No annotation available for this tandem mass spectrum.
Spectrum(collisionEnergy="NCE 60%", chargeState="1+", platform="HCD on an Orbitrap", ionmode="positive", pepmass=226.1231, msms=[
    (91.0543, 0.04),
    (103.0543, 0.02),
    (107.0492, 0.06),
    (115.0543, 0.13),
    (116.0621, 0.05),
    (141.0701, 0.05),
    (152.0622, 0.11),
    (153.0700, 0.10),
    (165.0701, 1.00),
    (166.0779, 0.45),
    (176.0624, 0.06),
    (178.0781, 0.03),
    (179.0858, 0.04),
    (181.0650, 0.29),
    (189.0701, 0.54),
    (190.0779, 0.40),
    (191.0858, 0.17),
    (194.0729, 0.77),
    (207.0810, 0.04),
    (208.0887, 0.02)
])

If [M+H]+ is correct, the neutral compound is 226.1231 - 1.0073 = 225.1158 Da.
My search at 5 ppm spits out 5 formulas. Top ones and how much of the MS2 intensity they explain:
C7H17ClFN5 +0.8 ppm, 25%
C15H15NO +2.0 ppm, 72%
C12H16FNO2 -3.0 ppm, 4%
C5H13F2N7O +3.8 ppm, 70%
Fragment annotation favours C15H15NO, with a +2.0 ppm error and RDBE of 9.
MS2 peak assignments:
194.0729 C14H10O+, loss of CH6N
191.0858 C15H11+, loss of H5NO
190.0779 C15H10+, loss of H6NO
181.0650 C13H9O+, loss of C2H7N
166.0779 C13H10+, loss of C2H6NO
165.0701 C13H9+, loss of C2H7NO
115.0543 C9H7+, loss of C6H9NO
Substructure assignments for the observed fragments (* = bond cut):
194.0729 *CC(*)c1ccc(-c2cccc(O)c2)cc1
191.0858 *c1cccc(-c2ccc(C3CC3*)cc2)c1
190.0779 *c1cccc(-c2ccc(C3CC3*)cc2)c1
181.0650 *C(*)c1ccc(-c2cccc(O)c2)cc1
Identification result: OG-L002 (C15H15NO) with SMILES c1(-c2ccc(C3CC3N)cc2)cccc(O)c1.
